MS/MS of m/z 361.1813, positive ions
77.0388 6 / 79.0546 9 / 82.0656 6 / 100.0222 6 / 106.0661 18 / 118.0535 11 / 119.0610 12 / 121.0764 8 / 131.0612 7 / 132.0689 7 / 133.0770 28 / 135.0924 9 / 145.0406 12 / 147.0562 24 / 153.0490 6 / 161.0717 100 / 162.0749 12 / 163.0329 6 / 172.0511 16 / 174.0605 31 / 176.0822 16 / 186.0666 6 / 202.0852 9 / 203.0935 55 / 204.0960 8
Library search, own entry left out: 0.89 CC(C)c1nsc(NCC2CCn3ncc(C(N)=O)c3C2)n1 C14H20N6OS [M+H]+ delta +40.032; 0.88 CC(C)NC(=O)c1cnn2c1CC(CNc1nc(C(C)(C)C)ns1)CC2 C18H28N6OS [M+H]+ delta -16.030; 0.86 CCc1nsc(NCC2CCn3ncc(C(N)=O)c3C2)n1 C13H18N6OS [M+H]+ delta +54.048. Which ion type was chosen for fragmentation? [M+H]+. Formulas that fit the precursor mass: C17H24N6OS (+2.2 ppm), C24H24O3 (+4.1 ppm), C22H26F2S (+4.7 ppm); 62 CHNOPSFCl formulas within 10 ppm. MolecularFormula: C17H24N6OS. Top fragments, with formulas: 176.0822 C9H10N3O+, 161.0717 C9H9N2O+, 147.0562 C8H7N2O+, 133.0770 C8H9N2+, 106.0661 C7H8N+. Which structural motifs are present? amide; pyrazole. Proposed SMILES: C(Nc1nc(C2CC2)ns1)C1CCn2ncc(C(=O)NC(C)C)c2C1. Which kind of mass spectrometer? Bruker timsTOF Pro 2. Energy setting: 60 eV. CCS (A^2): 186.5.
